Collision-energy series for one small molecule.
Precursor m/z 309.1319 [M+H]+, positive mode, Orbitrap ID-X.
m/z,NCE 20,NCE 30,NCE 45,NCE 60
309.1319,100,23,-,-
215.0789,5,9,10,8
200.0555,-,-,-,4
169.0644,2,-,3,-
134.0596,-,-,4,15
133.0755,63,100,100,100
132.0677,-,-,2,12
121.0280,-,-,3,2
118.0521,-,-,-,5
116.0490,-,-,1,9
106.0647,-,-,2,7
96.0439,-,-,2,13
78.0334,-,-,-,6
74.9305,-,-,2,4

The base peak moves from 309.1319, C15H16F3N4+, at the lowest energy to 133.0755, C8H9N2+, at the highest.
{"fragments": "133.0755 C8H9N2+, 132.0677 C8H8N2+", "formula": "C15H15F3N4", "smiles": "CN(c1ccc(C(F)(F)F)cn1)C1CN(c2ccccn2)C1"}
